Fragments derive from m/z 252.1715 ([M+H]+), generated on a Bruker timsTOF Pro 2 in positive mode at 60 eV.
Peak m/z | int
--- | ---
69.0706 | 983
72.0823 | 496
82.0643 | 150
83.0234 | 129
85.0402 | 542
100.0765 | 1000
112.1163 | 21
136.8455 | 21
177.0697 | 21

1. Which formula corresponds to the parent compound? C13H21N3O2
2. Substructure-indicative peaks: 100.0765 = methylene-morpholinium, 69.0706 = prenyl cation
3. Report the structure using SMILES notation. CC(C)=CCN1CC(C)OC(c2nc(C)no2)C1
